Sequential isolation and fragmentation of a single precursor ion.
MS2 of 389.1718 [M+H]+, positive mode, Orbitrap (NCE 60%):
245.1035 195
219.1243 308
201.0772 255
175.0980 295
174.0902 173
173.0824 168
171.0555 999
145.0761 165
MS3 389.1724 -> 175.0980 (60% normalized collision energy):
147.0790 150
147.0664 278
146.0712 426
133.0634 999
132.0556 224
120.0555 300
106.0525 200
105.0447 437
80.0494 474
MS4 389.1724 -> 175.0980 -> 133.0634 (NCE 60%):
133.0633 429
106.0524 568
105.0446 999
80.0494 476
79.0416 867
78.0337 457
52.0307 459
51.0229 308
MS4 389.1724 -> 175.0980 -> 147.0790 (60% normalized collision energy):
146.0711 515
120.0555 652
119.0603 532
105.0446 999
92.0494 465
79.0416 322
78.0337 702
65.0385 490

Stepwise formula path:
C21H21N6O2+ -(C12H10N2O2)-> C9H11N4+ -(C2H4N)-> C7H7N3+
C21H21N6O2+ -(C12H10N2O2)-> C9H11N4+ -(CH2N)-> C8H9N3+
Formula	C21H20N6O2
Smiles	O=C(Nc1ccc2nc(N3CCOCC3)[nH]c2c1)c1cn[nH]c1-c1ccccc1
Name	N-[2-(morpholin-4-yl)-1H-1,3-benzodiazol-5-yl]-3-phenyl-1H-pyrazole-4-carboxamide
